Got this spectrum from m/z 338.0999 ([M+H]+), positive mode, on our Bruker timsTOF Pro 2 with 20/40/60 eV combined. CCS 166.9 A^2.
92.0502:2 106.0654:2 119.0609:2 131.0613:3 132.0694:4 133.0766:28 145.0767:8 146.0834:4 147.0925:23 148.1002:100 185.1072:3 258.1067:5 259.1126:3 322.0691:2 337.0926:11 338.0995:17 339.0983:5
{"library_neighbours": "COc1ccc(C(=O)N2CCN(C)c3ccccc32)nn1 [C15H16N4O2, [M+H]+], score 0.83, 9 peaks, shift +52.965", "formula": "C15H19N3O2S2", "smiles": "CN1CCN(Cc2csc(CS(C)(=O)=O)n2)c2ccccc21"}
